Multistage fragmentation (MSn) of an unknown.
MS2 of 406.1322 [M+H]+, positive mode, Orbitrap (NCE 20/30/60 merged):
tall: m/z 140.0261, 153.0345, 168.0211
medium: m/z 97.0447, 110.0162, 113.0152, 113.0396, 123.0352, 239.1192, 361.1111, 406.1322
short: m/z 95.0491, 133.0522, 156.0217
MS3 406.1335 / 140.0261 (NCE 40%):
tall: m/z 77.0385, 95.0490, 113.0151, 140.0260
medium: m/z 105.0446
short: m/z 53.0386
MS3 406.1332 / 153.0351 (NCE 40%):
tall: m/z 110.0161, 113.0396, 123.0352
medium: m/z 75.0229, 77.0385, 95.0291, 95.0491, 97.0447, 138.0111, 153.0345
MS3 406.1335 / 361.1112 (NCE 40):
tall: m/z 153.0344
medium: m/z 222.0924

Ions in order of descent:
C20H22ClFN3O3+, minus C13H15FN2O3 gives C7H7ClN+
C20H22ClFN3O3+, minus C12H16ClN3O gives C8H6FO2+
C20H22ClFN3O3+, minus CH3NO gives C19H19ClFN2O2+
Formula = C20H21ClFN3O3
Smiles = O(C)c1ccc(F)cc1C(=O)N1CCN(C(C(N)=O)c2ccc(Cl)cc2)CC1
Name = 2-(4-chlorophenyl)-2-[4-(5-fluoro-2-methoxybenzoyl)piperazin-1-yl]acetamide
